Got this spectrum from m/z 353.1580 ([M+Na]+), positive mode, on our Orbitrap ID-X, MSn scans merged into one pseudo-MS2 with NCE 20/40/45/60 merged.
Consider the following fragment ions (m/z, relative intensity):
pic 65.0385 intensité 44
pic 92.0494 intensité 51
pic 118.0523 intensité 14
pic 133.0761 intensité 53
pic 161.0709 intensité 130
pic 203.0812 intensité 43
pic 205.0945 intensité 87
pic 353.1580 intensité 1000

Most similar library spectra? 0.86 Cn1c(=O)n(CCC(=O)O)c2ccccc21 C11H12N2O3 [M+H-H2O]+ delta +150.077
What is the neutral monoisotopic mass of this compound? 330.1692
Which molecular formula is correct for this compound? C17H22N4O3
Main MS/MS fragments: 205.0945 C9H14N2NaO2+; 161.0709 C9H9N2O+; 133.0761 C8H9N2+; 92.0494 C6H6N+; 65.0385 C5H5+
List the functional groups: amide; benzene ring; piperidine; imidazole
Translate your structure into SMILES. Cn1c(=O)n(CCC(=O)N2CCCC(C(N)=O)C2)c2ccccc21
